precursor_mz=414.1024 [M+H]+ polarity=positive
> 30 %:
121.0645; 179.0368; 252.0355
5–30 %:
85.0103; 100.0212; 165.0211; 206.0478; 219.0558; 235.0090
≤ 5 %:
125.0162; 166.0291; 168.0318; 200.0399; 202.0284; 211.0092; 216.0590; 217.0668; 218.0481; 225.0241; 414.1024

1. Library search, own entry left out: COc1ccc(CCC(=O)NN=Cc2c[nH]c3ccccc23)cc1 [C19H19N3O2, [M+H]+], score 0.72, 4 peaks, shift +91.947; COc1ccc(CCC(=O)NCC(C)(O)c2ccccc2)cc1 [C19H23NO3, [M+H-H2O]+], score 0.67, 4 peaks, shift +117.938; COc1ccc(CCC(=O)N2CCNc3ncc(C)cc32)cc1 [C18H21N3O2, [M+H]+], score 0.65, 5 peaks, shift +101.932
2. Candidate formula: C21H20ClN3O2S
3. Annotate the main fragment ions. 252.0355 C11H11ClN3S+, 235.0090 C11H8ClN2S+, 121.0645 C8H9O+
4. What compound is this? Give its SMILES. COc1ccc(CCC(=O)Nc2c3c(nn2-c2ccc(Cl)cc2)CSC3)cc1
5. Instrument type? Orbitrap ID-X
6. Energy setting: 45% (normalized)
